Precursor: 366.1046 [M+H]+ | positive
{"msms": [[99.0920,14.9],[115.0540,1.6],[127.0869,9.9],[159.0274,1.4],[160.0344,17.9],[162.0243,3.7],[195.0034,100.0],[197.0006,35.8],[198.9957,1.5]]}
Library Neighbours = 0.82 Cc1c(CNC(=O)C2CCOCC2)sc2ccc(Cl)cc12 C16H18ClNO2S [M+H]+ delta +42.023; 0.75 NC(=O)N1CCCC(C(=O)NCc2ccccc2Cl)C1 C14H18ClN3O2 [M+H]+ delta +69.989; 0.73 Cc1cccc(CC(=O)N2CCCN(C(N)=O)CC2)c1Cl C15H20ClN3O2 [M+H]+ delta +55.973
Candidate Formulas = C15H14ClF2N7 (+1.6 ppm), C17H20ClN3O2S (+2.3 ppm), C11H16FN5O8 (-2.6 ppm), C16H19ClF3NO3 (-8.9 ppm); 114 CHNOPSFCl formulas within 10 ppm
Formula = C17H20ClN3O2S
Fragments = 195.0034 C10H8ClS+, 160.0344 C10H8S+, 127.0869 C6H11N2O+, 99.0920 C5H11N2+
Smiles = Cc1c(CNC(=O)CN2CCN(C)C(=O)C2)sc2ccc(Cl)cc12
Instrument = Bruker timsTOF Pro 2
Collision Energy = 40 eV
Ccs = 195.7
